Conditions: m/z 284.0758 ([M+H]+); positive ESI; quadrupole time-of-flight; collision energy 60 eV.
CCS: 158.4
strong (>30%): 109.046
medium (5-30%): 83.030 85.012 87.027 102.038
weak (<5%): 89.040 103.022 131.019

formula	C13H14FNO3S
diagnostic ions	109.046 = fluorobenzyl
groups	carboxylic acid, amide, thioether, benzene ring, aryl fluoride
smiles	O=C(Cc1ccc(F)cc1)NC1(C(=O)O)CCSC1
